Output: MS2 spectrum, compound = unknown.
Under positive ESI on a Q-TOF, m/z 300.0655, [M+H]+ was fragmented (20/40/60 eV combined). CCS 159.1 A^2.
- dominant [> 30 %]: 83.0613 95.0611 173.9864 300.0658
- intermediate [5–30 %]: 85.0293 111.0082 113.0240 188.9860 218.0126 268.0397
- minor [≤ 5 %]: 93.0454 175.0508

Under [M+H]+, neutral M equals 300.0655 - 1.0073 = 299.0582 Da.
Formula: C11H13N3O5S, +2.1 ppm, RDBE 7 (one of 52 candidates at 10 ppm).
Given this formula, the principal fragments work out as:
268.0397 C10H10N3O4S+, loss of methanol (CH4O)
218.0126 C7H8NO5S+, loss of C4H6N2
188.9860 C6H5O5S+, loss of C5H9N3
173.9864 C5H4NO4S+, loss of C6H10N2O
113.0240 C5H5O3+, loss of C6H9N3O2S
95.0611 C5H7N2+, loss of C6H7NO5S
83.0613 C4H7N2+, loss of C7H7NO5S
Parts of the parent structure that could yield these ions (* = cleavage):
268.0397 *C(=O)c1ccc(S(=O)(=O)NCc2c[nH]nc2C)o1
218.0126 *CNS(=O)(=O)c1ccc(C(=O)OC)o1
188.9860 *S(=O)(=O)c1ccc(C(=O)OC)o1
173.9864 *NS(=O)(=O)c1ccc(C(*)=O)o1
It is methyl 5-{[(3-methyl-1H-pyrazol-4-yl)methyl]sulfamoyl}furan-2-carboxylate, C11H13N3O5S; SMILES string c1(C(=O)OC)ccc(S(=O)(=O)NCc2c[nH]nc2C)o1.
